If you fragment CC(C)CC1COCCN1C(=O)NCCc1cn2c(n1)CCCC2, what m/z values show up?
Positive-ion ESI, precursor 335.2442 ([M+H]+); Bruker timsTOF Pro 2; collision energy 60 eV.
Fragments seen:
80.0499  3 [C5H6N+];
94.0526  2 [C5H6N2+];
95.0602  4 [C5H7N2+];
107.0608  29 [C6H7N2+];
108.0684  18 [C6H8N2+];
121.0761  3 [C7H9N2+];
135.0917  2 [C8H11N2+];
136.1000  53 [C8H12N2+];
149.1078  100 [C9H13N2+];
192.1135  46 [C10H14N3O+]
Ion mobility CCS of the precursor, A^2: 187.3
